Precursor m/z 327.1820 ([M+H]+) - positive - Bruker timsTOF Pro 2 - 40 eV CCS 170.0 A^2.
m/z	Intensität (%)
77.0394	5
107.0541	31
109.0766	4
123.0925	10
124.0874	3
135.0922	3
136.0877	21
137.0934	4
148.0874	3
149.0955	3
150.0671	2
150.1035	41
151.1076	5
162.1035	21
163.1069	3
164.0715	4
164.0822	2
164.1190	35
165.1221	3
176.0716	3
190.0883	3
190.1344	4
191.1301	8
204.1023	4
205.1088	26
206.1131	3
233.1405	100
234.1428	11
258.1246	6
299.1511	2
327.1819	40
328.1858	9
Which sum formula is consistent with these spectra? C18H22N4O2. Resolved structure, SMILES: Cc1ncc(C)c(N2CCCN(C(=O)Oc3ccccc3)CC2)n1.
